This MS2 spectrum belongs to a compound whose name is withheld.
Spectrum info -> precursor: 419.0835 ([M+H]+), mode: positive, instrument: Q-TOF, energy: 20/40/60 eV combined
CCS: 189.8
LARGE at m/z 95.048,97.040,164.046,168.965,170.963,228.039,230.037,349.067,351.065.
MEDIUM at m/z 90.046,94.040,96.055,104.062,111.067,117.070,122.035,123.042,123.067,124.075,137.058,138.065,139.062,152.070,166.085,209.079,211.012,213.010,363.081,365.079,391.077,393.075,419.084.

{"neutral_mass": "418.0753", "formula": "C17H19BrN6O2", "groups": "amide, benzene ring, aryl bromide", "smiles": "Cc1nc(Cn2cc(C(=O)NCC(C)(C)c3cccc(Br)c3)nn2)no1"}
